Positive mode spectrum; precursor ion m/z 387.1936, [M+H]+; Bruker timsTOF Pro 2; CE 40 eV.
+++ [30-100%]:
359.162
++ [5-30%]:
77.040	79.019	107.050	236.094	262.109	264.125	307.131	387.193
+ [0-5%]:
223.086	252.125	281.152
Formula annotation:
C22H22N6O
Write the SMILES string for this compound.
O=C(C#CC1CCC1)NCCC1CN(c2ncnc3[nH]ncc23)c2ccccc21
